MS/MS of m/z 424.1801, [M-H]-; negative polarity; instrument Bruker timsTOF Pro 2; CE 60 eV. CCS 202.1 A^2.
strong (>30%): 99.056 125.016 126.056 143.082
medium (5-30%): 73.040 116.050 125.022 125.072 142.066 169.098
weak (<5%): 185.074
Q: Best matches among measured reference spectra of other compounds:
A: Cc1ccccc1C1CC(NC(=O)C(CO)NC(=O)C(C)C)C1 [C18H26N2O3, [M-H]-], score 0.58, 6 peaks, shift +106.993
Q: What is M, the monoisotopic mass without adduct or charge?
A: 425.1870
Q: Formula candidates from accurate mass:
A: C24H28ClN3O2 (+0.9 ppm), C16H31F4NO5S (+3.5 ppm), C15H31ClF3N3O5 (-7.2 ppm), C14H31F4N5OS2 (-7.6 ppm); 120 CHNOPSFCl formulas within 10 ppm
Q: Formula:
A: C24H28ClN3O2
Q: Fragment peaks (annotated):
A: 143.082 C6H11N2O2-, 126.056 C6H8NO2-, 125.016 C7H6Cl-
Q: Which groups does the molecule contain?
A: amide; benzene ring; indole; aryl chloride
Q: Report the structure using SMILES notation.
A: CC(Cc1cccc(Cl)c1)NC(=O)C(Cc1c[nH]c2ccccc12)NC(=O)C(C)C
Q: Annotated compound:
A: N-[1-(3-chlorophenyl)propan-2-yl]-3-(1H-indol-3-yl)-2-(2-methylpropanamido)propanamide
